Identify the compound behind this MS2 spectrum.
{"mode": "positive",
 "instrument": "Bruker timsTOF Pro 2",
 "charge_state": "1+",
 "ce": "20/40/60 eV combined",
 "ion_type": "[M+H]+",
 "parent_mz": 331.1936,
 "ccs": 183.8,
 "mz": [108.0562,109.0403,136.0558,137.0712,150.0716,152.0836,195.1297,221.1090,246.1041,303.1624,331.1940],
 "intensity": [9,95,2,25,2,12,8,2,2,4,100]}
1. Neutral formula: C18H23FN4O
2. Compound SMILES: CCn1nc(C)cc1C(=O)N1CCN(c2cccc(F)c2)CC1C
